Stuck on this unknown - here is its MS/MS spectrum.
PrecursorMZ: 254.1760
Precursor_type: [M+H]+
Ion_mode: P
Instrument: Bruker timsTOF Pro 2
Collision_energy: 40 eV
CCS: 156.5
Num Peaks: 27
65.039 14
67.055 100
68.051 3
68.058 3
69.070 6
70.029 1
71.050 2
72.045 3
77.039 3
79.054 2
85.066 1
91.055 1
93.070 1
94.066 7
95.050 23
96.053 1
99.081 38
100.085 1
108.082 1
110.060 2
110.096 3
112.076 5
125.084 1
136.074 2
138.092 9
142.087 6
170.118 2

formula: C14H23NO3
smiles: COCC1(C(=O)N2CCOCC3(CC3)C2)CCC1
